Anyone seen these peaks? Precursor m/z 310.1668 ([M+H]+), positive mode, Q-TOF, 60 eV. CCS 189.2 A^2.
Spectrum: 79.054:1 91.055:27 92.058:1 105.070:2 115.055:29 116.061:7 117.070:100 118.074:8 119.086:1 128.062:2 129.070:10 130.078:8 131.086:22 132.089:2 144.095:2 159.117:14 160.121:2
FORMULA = C17H19N5O
GROUPS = amide; nitrile; benzene ring
NAME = 2-(3-cyano-4H-1,2,4-triazol-4-yl)-N-[1-(5,6,7,8-tetrahydronaphthalen-2-yl)ethyl]acetamide
SMILES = CC(NC(=O)Cn1cnnc1C#N)c1ccc2c(c1)CCCC2
